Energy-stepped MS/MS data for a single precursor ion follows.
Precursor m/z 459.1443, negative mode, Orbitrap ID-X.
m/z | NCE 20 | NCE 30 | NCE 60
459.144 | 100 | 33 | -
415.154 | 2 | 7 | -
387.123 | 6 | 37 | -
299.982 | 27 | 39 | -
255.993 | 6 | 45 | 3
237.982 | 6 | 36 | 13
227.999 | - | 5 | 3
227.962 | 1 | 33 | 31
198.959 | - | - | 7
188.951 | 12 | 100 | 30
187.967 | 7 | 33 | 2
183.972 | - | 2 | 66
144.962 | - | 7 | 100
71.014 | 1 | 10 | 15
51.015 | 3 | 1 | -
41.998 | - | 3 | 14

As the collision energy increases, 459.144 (C21H29Cl2N2O5-) gives way to 144.962 (C6H3Cl2-) as the dominant ion.
{"adduct": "[M-H]-", "fragments": "387.123 C18H25Cl2N2O3-, 299.982 C12H8Cl2NO4-, 255.993 C11H8Cl2NO2-, 237.982 C11H6Cl2NO-, 227.962 C9H4Cl2NO2-, 187.967 C7H4Cl2NO-, 183.972 C8H4Cl2N-, 144.962 C6H3Cl2-", "formula": "C21H30Cl2N2O5", "smiles": "c1(Cl)cc(C(=O)NC(CCC(=O)O)C(=O)N(CCCCC)CCCOC)ccc1Cl", "name": "Loxiglumide"}
